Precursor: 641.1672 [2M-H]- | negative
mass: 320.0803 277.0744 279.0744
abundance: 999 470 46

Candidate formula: C15H16ClN3O3
Q: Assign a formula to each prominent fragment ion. 320.0803 C15H15ClN3O3-
Which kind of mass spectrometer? Bruker timsTOF Pro 2
Which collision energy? 20 eV
Collision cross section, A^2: 240.5
